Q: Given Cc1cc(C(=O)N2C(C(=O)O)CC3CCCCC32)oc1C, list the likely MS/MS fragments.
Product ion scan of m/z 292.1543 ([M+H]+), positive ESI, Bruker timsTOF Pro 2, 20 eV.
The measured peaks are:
m/z	Height
123.045	100
124.113	26
140.071	8
168.103	8
196.098	3
246.149	96
292.155	53
